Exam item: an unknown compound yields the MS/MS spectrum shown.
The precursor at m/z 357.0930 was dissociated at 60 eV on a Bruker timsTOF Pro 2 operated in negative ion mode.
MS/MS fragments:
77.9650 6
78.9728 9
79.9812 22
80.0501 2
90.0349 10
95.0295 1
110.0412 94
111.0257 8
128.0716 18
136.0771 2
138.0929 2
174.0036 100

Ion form [M-H]-; neutral M computed as 357.0930 + 1.0073 = 358.1003.
The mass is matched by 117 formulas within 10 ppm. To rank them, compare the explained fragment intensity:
C15H19FN2O5S +1.1 ppm, 100%
C13H21F3N2O2S2 +1.7 ppm, 100%
C12H20F2N2O6S -2.1 ppm, 100%
C11H18N8O2S2 +2.4 ppm, 100%
C14H17F2N4O3P -1.0 ppm, 98%
Fragments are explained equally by C15H19FN2O5S and C11H18N8O2S2; identified formula C15H19FN2O5S (+1.1 ppm, RDBE 7).
Subformula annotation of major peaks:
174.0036 C6H5FNO2S-, loss of C9H13NO3
128.0716 C6H10NO2-, loss of C9H8FNO3S
90.0349 C6H4N-, loss of C9H14FNO5S
79.9812 H2NO2S-, loss of C15H16FNO3
78.9728 HNO2S-, loss of C15H17FNO3
Parts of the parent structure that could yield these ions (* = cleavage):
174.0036 *NS(=O)(=O)c1ccc(F)cc1
128.0716 *NC(CC1CC1)C(=O)O
79.9812 *NS(*)(=O)=O
78.9728 *NS(*)(=O)=O
On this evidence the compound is 3-cyclopropyl-2-[3-(4-fluorobenzenesulfonamido)propanamido]propanoic acid (C15H19FN2O5S), SMILES O=S(=O)(NCCC(=O)NC(CC1CC1)C(=O)O)c1ccc(F)cc1.
